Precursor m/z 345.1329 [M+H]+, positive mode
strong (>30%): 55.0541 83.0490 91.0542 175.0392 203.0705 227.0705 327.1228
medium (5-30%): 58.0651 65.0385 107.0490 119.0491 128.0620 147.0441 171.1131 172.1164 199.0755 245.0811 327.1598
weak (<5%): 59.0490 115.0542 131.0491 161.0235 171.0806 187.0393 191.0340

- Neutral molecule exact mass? 344.1260
- Formula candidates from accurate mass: C19H20O6 (-1.1 ppm), C16H12N10 (+2.9 ppm), C13H29O4PS2 (+3.3 ppm), C12H17FN6O5 (+3.4 ppm), C12H25FN2O4S2 (+4.8 ppm); 39 CHNOPSFCl formulas within 5 ppm
- Assigned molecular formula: C19H20O6
- MS2 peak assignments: 327.1228 C19H19O5+; 227.0705 C14H11O3+; 203.0705 C12H11O3+; 175.0392 C10H7O3+; 147.0441 C9H7O2+; 91.0542 C7H7+; 83.0490 C5H7O+; 55.0541 C4H7+
- Can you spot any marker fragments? 91.0542 = benzyl/tropylium
- Molecule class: Coumarins and derivatives / Pyranocoumarins
- Predicted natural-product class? Shikimates and Phenylpropanoids / Coumarins
- Library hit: Qianhucoumarin A
- Compound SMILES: CC=C(C)C(=O)OC1c2c(ccc3ccc(=O)oc23)OC(C)(C)C1O
- Which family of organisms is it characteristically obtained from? Apiaceae
- MS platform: Orbitrap ID-X, MSn scans merged into one pseudo-MS2
- Collision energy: merged NCE 15/20/40/60
